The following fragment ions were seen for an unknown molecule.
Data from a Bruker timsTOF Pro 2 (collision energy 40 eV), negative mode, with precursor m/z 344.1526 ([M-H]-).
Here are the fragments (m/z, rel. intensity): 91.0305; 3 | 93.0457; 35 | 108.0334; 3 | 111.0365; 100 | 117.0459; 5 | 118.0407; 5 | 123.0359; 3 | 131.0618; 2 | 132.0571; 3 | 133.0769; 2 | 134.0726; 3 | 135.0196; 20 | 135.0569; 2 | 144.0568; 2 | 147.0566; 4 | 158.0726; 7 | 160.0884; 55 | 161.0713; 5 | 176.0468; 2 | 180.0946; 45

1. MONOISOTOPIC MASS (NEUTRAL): 345.1601
2. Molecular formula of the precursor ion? C17H19FN5O2-
3. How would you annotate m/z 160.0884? C9H10N3-
4. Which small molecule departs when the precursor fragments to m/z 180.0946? C8H8N2O2
5. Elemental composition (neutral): C17H20FN5O2
6. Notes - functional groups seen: aniline nitrogen; urea; pyridine; piperazine; aryl fluoride
7. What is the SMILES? CCOc1ccc(NC(=O)N2CCN(c3ncccc3F)CC2)cn1
